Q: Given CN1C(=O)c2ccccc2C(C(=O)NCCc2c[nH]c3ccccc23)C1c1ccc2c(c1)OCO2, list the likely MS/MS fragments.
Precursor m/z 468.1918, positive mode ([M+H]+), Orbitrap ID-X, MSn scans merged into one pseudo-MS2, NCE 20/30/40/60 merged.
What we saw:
+++ [over 30%]: 277.0495 [C17H9O4+], 308.0917 [C18H14NO4+], 164.0706 [C9H10NO2+], 144.0807 [C10H10N+], 165.0699, 249.0544 [C16H9O3+]. ++ [5 to 30%]: 191.0490, 163.0542.
